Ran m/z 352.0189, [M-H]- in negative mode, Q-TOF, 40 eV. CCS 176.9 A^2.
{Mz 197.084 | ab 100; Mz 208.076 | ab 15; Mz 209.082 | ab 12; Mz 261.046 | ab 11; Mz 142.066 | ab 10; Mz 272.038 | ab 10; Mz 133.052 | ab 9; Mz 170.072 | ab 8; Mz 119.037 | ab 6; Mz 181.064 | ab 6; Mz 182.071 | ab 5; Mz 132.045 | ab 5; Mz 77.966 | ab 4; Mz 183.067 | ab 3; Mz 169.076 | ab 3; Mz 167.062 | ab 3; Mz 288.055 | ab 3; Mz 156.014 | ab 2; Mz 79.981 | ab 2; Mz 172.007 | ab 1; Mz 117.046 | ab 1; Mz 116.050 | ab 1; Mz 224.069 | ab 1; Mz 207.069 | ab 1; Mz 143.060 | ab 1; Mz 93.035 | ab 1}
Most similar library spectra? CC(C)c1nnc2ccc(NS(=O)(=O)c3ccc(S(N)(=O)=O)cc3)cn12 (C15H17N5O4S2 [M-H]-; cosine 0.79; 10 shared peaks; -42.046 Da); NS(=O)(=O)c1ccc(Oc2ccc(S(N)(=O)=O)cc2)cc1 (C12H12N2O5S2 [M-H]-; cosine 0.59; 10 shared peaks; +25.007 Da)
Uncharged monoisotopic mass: 353.0252
What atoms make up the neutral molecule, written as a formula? C12H11N5O4S2
Structure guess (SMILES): NS(=O)(=O)c1ccc(S(=O)(=O)Nc2ccc3nncn3c2)cc1
